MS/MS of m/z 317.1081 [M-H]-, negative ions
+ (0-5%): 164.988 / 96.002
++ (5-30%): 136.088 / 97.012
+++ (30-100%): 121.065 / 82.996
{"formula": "C15H18N4O2S", "fragments": "136.088 C7H10N3-, 82.996 C4H3S-", "smiles": "CN(CC(=O)Nc1cc(C2CC2)nn1C)C(=O)c1cccs1", "instrument": "Bruker timsTOF Pro 2", "collision_energy": "60 eV", "ccs": "181.0"}
